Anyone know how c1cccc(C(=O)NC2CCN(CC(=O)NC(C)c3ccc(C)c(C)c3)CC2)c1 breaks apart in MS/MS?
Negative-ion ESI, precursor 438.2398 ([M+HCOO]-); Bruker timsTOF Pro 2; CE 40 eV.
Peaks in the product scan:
TALL (> 30 %): 260.1408 / 392.2355. MEDIUM (5–30 %): 120.0457 / 215.1184 / 271.1820. SHORT (≤ 5 %): 205.1355 / 242.1320.
Collision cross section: 213.9
